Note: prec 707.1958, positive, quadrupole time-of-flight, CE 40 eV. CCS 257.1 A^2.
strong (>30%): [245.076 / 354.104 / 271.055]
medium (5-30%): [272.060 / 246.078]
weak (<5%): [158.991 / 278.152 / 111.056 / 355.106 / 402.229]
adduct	[2M+H]+
formula	C14H16FN5O3S
smiles	O=C(Nc1cn[nH]c1)N1CCN(S(=O)(=O)c2ccc(F)cc2)CC1
